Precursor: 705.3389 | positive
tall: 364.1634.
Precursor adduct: [2M+Na]+. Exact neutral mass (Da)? 341.1739. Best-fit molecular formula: C19H23N3O3. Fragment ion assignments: 364.1634 C19H23N3NaO3+. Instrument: Bruker timsTOF Pro 2. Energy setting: stepped 20/40/60 eV. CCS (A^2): 249.6.
